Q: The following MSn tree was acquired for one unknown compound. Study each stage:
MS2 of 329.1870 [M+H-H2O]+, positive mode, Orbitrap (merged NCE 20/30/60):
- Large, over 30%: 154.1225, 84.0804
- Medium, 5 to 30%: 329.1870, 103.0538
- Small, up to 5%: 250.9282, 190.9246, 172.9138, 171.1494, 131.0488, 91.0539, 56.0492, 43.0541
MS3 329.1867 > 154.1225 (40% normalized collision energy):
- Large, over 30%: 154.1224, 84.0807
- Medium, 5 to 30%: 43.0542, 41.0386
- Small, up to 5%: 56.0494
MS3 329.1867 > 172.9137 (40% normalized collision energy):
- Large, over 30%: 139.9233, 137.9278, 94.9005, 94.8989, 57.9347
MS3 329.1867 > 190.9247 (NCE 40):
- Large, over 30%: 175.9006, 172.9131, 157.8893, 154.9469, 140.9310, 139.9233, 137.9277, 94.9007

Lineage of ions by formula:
C19H25N2O3+ -(C10H9NO2)-> C9H16NO+
1. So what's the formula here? C19H26N2O4
2. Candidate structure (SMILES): CC(C)C(=O)NC1CCCN(C(=O)CCc2ccccc2C(=O)O)C1
